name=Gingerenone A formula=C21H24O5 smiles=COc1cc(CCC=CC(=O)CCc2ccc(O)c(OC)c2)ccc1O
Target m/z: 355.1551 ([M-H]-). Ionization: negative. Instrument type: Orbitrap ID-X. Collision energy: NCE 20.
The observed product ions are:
strong (>30%): 219.1031
medium (5-30%): 83.0502 233.1187 355.1565
weak (<5%): 121.0296
